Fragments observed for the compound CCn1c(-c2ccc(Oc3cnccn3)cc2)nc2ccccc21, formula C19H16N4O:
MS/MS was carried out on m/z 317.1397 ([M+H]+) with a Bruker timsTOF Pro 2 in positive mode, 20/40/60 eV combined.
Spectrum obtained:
strong (>30%): 261.1139 317.1403
medium (5-30%): 92.0497 193.0763 194.0842 206.0842 220.0878 233.0954 234.1026 260.1055 273.1134 289.1452
